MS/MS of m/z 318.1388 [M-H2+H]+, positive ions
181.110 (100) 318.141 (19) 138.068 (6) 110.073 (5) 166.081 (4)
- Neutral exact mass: 319.1467
- Formulas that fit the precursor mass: C15H27ClNO2P (+1.2 ppm), C15H21N5OS (+1.5 ppm), C12H22FN5O2S (-2.0 ppm), C11H23F2NO7 (+9.1 ppm); 32 CHNOPSFCl formulas within 10 ppm
- Elemental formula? C15H21N5OS
- Index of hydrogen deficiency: 8
- What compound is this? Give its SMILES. Cc1nn(C)cc1NC(=O)NCCN1CCc2sccc2C1
- Which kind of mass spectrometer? Bruker timsTOF Pro 2
- Which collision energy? stepped 20/40/60 eV
- Collision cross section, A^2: 174.1
